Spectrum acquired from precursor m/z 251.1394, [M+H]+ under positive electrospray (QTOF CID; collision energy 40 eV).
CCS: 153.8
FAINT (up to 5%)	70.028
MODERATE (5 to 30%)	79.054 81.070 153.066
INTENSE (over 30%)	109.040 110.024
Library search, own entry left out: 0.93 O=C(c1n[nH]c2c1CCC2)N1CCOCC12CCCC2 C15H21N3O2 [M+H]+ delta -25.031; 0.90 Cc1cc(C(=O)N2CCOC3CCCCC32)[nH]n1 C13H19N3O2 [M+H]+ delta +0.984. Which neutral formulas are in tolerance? C13H18N2O3 (+1.5 ppm), C10H19FN2O4 (-3.0 ppm), C13H18F4 (-9.4 ppm); 10 CHNOPSFCl formulas within 10 ppm. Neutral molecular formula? C13H18N2O3. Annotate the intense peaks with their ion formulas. 153.066 C7H9N2O2+; 110.024 C5H4NO2+; 109.040 C5H5N2O+. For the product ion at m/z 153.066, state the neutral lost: C6H10O. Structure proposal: Cc1cc(C(=O)N2CCOC3CCCCC32)no1.
